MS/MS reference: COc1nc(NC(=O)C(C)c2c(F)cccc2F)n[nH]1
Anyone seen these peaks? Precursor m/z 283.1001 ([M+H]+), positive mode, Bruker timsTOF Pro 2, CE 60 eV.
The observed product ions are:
75.0235 4
100.0385 100
115.0618 25
121.0454 7
141.0515 3
